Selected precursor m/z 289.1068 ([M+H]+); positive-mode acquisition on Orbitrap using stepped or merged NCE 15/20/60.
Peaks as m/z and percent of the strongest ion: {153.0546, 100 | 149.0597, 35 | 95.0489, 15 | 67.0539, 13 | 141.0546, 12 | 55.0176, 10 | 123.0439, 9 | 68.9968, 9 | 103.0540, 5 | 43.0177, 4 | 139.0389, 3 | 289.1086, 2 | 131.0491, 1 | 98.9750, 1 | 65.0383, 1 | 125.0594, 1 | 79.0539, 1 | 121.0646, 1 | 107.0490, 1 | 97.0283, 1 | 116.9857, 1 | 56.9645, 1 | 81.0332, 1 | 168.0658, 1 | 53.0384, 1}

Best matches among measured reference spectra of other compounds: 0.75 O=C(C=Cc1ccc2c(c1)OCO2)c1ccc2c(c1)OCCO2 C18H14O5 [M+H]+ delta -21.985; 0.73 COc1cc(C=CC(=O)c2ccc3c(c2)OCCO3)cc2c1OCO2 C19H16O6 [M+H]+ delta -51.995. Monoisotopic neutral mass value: 288.0998. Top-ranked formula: C16H16O5. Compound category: Phenylpropanoids and polyketides > Linear 1,3-diarylpropanoids. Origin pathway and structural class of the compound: Shikimates and Phenylpropanoids / Flavonoids. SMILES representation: COc1cc(O)cc(O)c1CCC(=O)c1ccc(O)cc1. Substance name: Loureirin D. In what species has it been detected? Dracaena cochinchinensis.
